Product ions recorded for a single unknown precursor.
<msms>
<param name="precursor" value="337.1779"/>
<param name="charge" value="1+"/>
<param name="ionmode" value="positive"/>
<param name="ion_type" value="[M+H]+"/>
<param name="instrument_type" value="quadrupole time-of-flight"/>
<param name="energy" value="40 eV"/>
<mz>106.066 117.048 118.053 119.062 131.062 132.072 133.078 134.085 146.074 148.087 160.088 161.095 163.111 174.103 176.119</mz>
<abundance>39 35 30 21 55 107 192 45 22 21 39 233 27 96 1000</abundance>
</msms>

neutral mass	336.1699
fragments	176.119 C10H14N3+; 174.103 C10H12N3+; 134.085 C8H10N2+; 133.078 C8H9N2+; 131.062 C8H7N2+
formula	C18H20N6O
rdbe	12
smiles	Cc1cc(C(=O)N2CCCC2c2ccc(N(C)C)nn2)ncc1C#N
name	6-{2-[6-(dimethylamino)pyridazin-3-yl]pyrrolidine-1-carbonyl}-4-methylpyridine-3-carbonitrile
